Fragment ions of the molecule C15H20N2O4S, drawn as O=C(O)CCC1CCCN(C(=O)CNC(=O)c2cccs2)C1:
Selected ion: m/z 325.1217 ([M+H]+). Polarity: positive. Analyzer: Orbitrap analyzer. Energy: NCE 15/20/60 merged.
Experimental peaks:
MINOR, up to 5% at m/z 81.0696 / 95.0853 / 140.0162 / 325.1220.
MODERATE, 5 to 30% at m/z 140.1069 / 168.0113.
MAJOR, over 30% at m/z 96.0805 / 110.9897 / 158.1174.
